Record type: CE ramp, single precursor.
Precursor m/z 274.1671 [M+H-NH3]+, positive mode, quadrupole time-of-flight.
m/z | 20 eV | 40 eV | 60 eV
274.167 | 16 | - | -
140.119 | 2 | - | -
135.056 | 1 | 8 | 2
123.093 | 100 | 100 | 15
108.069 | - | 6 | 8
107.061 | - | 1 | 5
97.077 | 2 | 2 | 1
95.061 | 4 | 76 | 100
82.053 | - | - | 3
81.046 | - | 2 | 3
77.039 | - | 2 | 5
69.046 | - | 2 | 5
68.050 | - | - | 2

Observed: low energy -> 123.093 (C7H11N2+) base peak; high energy -> 95.061 (C5H7N2+) base peak.
Peak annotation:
123.093 C7H11N2+, 95.061 C5H7N2+
Which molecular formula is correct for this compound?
C14H22N6O
Translate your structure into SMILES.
c1(C(C)NC(=O)c2cc(C(C)(C)N)n[nH]2)nccn1CC
Structure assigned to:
3-(2-aminopropan-2-yl)-N-[1-(1-ethyl-1H-imidazol-2-yl)ethyl]-1H-pyrazole-5-carboxamide
